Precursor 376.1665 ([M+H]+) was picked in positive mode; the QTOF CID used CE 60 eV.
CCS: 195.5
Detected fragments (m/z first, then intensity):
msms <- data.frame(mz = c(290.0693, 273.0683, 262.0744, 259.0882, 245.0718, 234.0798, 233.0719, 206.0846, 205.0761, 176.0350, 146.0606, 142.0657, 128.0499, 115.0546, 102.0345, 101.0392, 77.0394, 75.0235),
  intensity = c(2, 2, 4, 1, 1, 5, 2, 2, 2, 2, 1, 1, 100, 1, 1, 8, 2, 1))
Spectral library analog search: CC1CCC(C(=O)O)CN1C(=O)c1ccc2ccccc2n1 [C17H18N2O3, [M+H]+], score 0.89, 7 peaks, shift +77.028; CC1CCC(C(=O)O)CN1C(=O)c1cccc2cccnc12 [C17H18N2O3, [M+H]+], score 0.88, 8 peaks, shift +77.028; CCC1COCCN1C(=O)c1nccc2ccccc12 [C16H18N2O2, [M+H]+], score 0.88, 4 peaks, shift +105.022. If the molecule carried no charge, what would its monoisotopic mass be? 375.1583. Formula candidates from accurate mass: C22H21N3O3 (+2.5 ppm), C14H31ClFN3OS2 (+3.0 ppm), C20H23F2N3S (+3.1 ppm), C12H22ClF4N7 (+8.2 ppm); 83 CHNOPSFCl formulas within 10 ppm. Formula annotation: C22H21N3O3. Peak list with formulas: 262.0744 C16H10N2O2+, 234.0798 C15H10N2O+, 128.0499 C9H6N+. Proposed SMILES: COc1ccc(C(=O)N2CCCC2)cc1NC(=O)c1ccc2ccccc2n1. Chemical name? N-[2-methoxy-5-(pyrrolidine-1-carbonyl)phenyl]quinoline-2-carboxamide.
